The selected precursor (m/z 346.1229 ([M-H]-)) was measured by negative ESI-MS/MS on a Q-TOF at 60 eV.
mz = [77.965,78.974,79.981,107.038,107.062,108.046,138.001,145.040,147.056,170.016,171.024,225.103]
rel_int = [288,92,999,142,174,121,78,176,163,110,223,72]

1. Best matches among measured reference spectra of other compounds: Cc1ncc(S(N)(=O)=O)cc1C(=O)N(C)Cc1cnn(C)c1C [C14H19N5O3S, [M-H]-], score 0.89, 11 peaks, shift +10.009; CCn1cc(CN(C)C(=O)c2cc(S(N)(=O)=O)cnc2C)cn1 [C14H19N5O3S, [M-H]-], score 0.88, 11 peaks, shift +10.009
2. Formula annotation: C17H21N3O3S
3. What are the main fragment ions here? 171.024 C6H7N2O2S-, 147.056 C8H7N2O-, 145.040 C8H5N2O-, 79.981 H2NO2S-, 77.965 NO2S-
4. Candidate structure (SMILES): Cc1cccc(CN(C)C(=O)c2cc(S(N)(=O)=O)cnc2C)c1C
